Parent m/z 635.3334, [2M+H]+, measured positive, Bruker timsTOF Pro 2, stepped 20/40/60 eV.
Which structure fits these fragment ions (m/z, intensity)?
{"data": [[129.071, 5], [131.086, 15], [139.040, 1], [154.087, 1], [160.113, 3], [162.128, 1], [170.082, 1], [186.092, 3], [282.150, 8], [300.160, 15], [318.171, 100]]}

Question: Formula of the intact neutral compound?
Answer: C18H23NO4
Question: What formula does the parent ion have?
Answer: C36H47N2O8+
Question: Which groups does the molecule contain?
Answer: amide, alcohol, benzene ring
Question: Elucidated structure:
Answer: CN(CC1CCc2ccccc21)C(=O)C1=CC(O)C(O)C(O)C1
